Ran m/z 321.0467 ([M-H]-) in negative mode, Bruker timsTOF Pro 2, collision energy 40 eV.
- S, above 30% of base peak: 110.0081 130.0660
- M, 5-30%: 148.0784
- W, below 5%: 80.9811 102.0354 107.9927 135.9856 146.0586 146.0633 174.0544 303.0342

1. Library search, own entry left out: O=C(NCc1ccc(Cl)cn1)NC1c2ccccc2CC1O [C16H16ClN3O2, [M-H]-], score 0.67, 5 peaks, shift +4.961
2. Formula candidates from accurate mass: C15H15ClN2O2S (-0.9 ppm), C13H20ClO3PS (-6.1 ppm), C20H12ClFO (-6.5 ppm), C10H13Cl2FN6O (+8.6 ppm), C10H15FN4O3S2 (-9.3 ppm); 95 CHNOPSFCl formulas within 10 ppm
3. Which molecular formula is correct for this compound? C15H15ClN2O2S
4. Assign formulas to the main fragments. 148.0784 C9H10NO-; 130.0660 C9H8N-; 110.0081 C5H4NS-
5. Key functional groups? alcohol, urea, benzene ring, thiophene, aryl chloride
6. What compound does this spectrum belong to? 1-[(5-chlorothiophen-2-yl)methyl]-3-[(1R,2S)-2-hydroxy-2,3-dihydro-1H-inden-1-yl]urea
7. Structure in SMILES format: O=C(NCc1ccc(Cl)s1)NC1c2ccccc2CC1O
